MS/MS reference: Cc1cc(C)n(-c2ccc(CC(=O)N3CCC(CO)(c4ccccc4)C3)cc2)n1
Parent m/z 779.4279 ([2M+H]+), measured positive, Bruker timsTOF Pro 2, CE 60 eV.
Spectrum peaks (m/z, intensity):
strong (>30%): 390.2182 [C24H28N3O2+]
medium (5-30%): 160.1118 [C11H14N+] 178.1231 [C11H16NO+] 213.1032 [C13H13N2O+]
Collision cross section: 280.8
